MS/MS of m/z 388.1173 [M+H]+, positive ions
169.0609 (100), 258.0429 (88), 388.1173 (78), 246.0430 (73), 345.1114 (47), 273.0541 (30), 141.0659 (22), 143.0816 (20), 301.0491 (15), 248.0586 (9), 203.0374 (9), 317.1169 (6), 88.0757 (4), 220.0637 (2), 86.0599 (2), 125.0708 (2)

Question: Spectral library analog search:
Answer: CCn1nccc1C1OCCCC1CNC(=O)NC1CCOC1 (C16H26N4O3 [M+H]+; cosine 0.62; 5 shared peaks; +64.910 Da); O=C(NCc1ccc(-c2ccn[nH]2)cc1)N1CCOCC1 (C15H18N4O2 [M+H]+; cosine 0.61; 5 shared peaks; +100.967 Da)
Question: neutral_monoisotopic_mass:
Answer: 387.1098
Question: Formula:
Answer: C18H18ClN5O3
Question: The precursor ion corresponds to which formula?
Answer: C18H19ClN5O3+
Question: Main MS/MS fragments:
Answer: 301.0491 C14H10ClN4O2+; 273.0541 C13H10ClN4O+; 258.0429 C13H9ClN3O+
Question: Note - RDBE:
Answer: 12
Question: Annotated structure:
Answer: Cc1cc2nn(CC(=O)N3CCOCC3)c(=O)n2c(-c2cccc(Cl)c2)n1
Question: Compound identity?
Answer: 5-(3-CHLOROPHENYL)-7-METHYL-2-[2-(MORPHOLIN-4-YL)-2-OXOETHYL]-2H,3H-[1,2,4]TRIAZOLO[4,3-C]PYRIMIDIN-3-ONE
Question: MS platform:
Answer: Orbitrap ID-X
Question: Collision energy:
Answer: 20% (normalized)
